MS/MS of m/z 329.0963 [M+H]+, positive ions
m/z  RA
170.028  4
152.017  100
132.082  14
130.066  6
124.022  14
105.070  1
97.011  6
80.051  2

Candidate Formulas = C10H16N8OS2 (+0.5 ppm), C17H16N2O3S (+2.6 ppm), C9H20N4O5S2 (+4.6 ppm), C12H22FO5PS (-5.9 ppm), C8H15F2N6O4P (+9.1 ppm); 79 CHNOPSFCl formulas within 10 ppm
Formula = C17H16N2O3S
Precursor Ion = C17H17N2O3S+
Fragments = 152.017 C7H6NOS+; 132.082 C9H10N+; 124.022 C6H6NS+
Groups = carboxylic acid, amide, benzene ring, thiazole
Smiles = O=C(O)C1Cc2ccccc2CN1C(=O)c1csc(C2CC2)n1
Name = 2-(2-cyclopropyl-1,3-thiazole-4-carbonyl)-1,2,3,4-tetrahydroisoquinoline-3-carboxylic acid
Instrument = Bruker timsTOF Pro 2
Collision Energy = 40 eV
Ccs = 176.3
